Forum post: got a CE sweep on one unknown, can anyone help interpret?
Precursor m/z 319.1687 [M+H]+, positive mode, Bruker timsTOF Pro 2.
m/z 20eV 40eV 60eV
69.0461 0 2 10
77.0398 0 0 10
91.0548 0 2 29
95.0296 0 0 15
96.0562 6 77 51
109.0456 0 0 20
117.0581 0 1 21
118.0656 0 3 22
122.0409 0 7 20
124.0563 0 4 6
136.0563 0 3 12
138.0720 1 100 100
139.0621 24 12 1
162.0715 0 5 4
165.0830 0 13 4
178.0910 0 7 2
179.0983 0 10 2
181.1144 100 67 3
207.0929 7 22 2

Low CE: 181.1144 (C10H14FN2+) most intense. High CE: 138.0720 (C8H9FN+) most intense.
- MS2 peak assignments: 207.0929 C11H12FN2O+; 181.1144 C10H14FN2+; 165.0830 C9H10FN2+; 139.0621 C5H7N4O+; 138.0720 C8H9FN+; 136.0563 C8H7FN+; 122.0409 C7H5FN+; 118.0656 C8H8N+
- Best-fit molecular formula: C15H19FN6O
- Connectivity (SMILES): C1CN(C(=O)NCc2ncn(C)n2)CCN1c1ccccc1F
- Compound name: 4-(2-fluorophenyl)-N-[(1-methyl-1H-1,2,4-triazol-3-yl)methyl]piperazine-1-carboxamide
